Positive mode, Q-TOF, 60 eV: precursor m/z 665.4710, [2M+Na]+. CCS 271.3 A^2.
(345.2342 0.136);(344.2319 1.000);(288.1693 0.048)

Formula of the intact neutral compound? C18H31N3O2. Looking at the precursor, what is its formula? C36H62N6NaO4+. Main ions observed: 344.2319 C18H31N3NaO2+, 288.1693 C14H23N3NaO2+. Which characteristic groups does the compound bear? amide, alcohol, pyrazole. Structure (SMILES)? Cc1cc(C(=O)NC(CCO)C2CCCCC2)nn1C(C)(C)C.
